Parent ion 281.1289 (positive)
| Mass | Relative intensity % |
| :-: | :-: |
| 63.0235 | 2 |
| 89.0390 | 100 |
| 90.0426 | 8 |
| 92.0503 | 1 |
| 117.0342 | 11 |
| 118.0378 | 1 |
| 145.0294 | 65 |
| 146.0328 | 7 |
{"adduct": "[M+H]+", "formula": "C17H16N2O2", "precursor_ion": "C17H17N2O2+", "fragments": "145.0294 C9H5O2+; 117.0342 C8H5O+; 89.0390 C7H5+", "groups": "amide; benzene ring; pyridine; furan", "smiles": "CCN(Cc1ccccn1)C(=O)c1coc2ccccc12", "name": "N-ethyl-N-[(pyridin-2-yl)methyl]-1-benzofuran-3-carboxamide", "instrument": "Bruker timsTOF Pro 2", "collision_energy": "60 eV", "ccs": "164.9"}
